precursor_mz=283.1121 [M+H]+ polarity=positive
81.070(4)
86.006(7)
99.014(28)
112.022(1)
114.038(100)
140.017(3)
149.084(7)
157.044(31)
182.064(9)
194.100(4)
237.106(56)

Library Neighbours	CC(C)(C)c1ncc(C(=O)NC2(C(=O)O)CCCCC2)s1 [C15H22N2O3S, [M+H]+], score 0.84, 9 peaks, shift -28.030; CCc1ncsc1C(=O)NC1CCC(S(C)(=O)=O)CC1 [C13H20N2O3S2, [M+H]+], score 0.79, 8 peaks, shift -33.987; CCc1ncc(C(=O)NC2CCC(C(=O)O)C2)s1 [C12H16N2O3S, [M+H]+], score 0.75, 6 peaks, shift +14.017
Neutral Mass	282.1038
Candidate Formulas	C10H16F6O2 (-2.2 ppm), C13H18N2O3S (+3.6 ppm), C10H17ClF2N4O (-3.8 ppm), C12H21Cl2FN2 (-6.2 ppm); 31 CHNOPSFCl formulas within 10 ppm
Formula	C13H18N2O3S
Fragments	237.106 C12H17N2OS+, 157.044 C6H9N2OS+, 114.038 C5H8NS+
Neutral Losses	CH2O2 (formic acid (or H2O + CO)) to 237.106
Rdbe	6
Smiles	n1cc(C(=O)NC2(C(=O)O)CCCCC2)sc1CC
Instrument	Bruker timsTOF Pro 2
Collision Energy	40 eV
Ccs	169.6
